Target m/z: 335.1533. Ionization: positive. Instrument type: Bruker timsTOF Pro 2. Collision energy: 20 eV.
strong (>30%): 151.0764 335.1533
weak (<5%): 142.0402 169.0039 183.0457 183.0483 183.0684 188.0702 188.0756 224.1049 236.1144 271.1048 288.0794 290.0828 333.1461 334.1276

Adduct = [M+H]+
Candidate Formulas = C16H22N4O2S (-1.0 ppm), C11H17F3N8O (-5.1 ppm), C13H24Cl2N6 (+6.2 ppm), C18H20F2N2O2 (-9.8 ppm); 52 CHNOPSFCl formulas within 10 ppm
Formula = C16H22N4O2S
Fragments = 183.0684 C7H11N4S+, 151.0764 C9H11O2+
Groups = methoxy, tertiary amine, benzene ring, piperazine
Smiles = COc1cc(CN2CCN(c3nc(C)ns3)CC2)cc(OC)c1
